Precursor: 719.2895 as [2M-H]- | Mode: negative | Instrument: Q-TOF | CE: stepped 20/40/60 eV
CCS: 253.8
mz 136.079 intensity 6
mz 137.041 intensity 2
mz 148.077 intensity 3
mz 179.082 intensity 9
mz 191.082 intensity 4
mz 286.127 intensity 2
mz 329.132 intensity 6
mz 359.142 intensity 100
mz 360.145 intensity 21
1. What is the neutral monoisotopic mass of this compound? 360.1485
2. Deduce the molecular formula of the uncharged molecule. C19H21FN2O4
3. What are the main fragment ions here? 359.142 C19H20FN2O4-; 191.082 C10H11N2O2-; 179.082 C9H11N2O2-
4. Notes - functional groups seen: phenol; urea; benzene ring; aryl fluoride
5. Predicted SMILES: O=C(NCCc1cc(F)cc2c1OCOC2)N(C)Cc1cccc(O)c1
